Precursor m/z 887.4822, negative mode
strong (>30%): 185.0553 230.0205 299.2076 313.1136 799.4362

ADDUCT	[M-H]-
FORMULA	C38H68N10O14
FRAGMENTS	299.2076 C14H27N4O3-
SMILES	CC(=O)NC(CC(C)C)C(=O)NC(CCCCN)C(=O)NC(CCCCN)C(=O)NC(C(=O)NC(CCC(=O)O)C(=O)NC(C(=O)NC(CCC(N)=O)C(=O)O)C(C)O)C(C)O
INSTRUMENT	Orbitrap ID-X
COLLISION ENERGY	NCE 30
